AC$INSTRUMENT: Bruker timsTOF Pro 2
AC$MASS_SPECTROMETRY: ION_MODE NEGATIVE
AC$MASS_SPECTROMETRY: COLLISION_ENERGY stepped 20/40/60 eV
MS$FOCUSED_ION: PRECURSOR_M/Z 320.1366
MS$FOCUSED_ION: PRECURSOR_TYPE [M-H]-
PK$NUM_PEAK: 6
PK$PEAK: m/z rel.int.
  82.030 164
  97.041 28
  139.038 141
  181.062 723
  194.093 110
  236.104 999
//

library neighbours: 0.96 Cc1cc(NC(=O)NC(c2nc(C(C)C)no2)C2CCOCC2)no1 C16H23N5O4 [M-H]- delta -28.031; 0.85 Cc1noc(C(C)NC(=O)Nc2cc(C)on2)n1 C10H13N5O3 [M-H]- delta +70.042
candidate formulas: C14H19N5O4 (+0.5 ppm), C15H15N9 (-3.6 ppm), C17H18F3N3 (-4.4 ppm), C13H22F2N3O2P (+6.6 ppm), C12H18F3N5O2 (+8.1 ppm); 29 CHNOPSFCl formulas within 10 ppm
formula: C14H19N5O4
precursor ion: C14H18N5O4-
fragments: 236.104 C11H14N3O3-, 181.062 C8H9N2O3-, 82.030 C4H4NO-
smiles: Cc1noc(C(NC(=O)Nc2cc(C)on2)C2CCOCC2)n1
name: 1-[(3-methyl-1,2,4-oxadiazol-5-yl)(oxan-4-yl)methyl]-3-(5-methyl-1,2-oxazol-3-yl)urea
